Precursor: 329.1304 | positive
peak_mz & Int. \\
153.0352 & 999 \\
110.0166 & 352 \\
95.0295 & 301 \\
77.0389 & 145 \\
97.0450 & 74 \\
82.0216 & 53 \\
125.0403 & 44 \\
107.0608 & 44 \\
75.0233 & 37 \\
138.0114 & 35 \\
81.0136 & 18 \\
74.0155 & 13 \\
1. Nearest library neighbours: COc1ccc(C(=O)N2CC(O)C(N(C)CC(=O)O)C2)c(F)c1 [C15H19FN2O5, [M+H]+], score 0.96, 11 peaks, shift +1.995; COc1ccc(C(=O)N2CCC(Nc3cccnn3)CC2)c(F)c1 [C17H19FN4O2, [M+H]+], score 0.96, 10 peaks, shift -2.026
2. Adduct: [M+H]+
3. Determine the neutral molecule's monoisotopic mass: 328.1223
4. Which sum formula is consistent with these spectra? C18H17FN2O3
5. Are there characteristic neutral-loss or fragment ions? 77.0389 = phenyl
6. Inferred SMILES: COc1ccc(C(=O)Nc2ccc(NC(=O)C3CC3)cc2)c(F)c1
7. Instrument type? Bruker timsTOF Pro 2
8. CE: 60 eV
9. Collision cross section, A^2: 182.7
